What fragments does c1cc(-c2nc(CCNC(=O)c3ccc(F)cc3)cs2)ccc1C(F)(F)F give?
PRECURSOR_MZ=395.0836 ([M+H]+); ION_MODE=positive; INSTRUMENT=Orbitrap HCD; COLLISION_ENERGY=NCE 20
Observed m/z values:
30-100%	256.0400 [C12H9F3NS+],395.0832 [C19H15F4N2OS+]
5-30%	123.0238 [C7H4FO+]
0-5%	377.0727 [C19H13F4N2S+]
